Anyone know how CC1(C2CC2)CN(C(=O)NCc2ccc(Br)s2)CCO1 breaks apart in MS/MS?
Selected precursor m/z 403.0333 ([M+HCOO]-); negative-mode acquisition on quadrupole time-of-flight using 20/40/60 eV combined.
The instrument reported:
m/z 78.9177 | i 0.28 | annotation Br-
m/z 83.0494 | i 0.02 | annotation C5H7O-
m/z 160.9065 | i 0.21 | annotation C4H2BrS-
m/z 277.1011 | i 0.10 | annotation C14H17N2O2S-
m/z 357.0284 | i 1.00 | annotation C14H18BrN2O2S-
